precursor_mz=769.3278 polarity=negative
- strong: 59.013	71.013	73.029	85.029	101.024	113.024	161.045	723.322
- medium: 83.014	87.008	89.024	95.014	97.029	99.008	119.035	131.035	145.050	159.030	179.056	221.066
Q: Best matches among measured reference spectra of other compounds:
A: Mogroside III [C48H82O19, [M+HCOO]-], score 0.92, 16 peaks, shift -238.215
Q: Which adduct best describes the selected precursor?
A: [M+HCOO]-
Q: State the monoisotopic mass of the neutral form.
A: 724.3306
Q: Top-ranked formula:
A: C36H52O15
Q: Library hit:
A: Hellebrin
Q: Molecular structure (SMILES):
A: CC1OC(OC2CCC3(C=O)C4CCC5(C)C(c6ccc(=O)oc6)CCC5(O)C4CCC3(O)C2)C(O)C(O)C1OC1OC(CO)C(O)C(O)C1O
Q: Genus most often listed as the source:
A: Helleborus
Q: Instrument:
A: Orbitrap ID-X
Q: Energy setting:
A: merged NCE 15/20/60
